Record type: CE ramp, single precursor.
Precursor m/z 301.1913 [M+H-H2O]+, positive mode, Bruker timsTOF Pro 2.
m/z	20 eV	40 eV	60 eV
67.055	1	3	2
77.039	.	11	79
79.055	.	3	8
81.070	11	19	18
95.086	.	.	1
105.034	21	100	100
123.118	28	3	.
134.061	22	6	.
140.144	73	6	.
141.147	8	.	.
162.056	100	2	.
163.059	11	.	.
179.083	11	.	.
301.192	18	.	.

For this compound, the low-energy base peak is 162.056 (C9H8NO2+) and the high-energy base peak is 105.034 (C7H5O+).
fragments	179.083 C9H11N2O2+, 162.056 C9H8NO2+, 140.144 C9H18N+, 134.061 C8H8NO+, 123.118 C9H15+, 105.034 C7H5O+, 81.070 C6H9+, 77.039 C6H5+
formula	C18H26N2O3
smiles	CC(O)(CNC(=O)CNC(=O)c1ccccc1)C1CCCCC1
